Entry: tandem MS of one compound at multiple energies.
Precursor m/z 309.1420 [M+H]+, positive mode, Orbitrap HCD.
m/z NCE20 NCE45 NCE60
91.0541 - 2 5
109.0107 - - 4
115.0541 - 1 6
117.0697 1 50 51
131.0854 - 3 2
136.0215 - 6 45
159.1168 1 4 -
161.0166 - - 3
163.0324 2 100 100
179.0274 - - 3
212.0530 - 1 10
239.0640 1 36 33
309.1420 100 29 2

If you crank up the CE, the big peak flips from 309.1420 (C19H21N2S+) to 163.0324 (C8H7N2S+).
Question: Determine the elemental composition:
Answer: C19H20N2S
Question: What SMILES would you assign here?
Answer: CC(C)C1CN2C(=NC1c1ccccc1)Sc1ccccc12
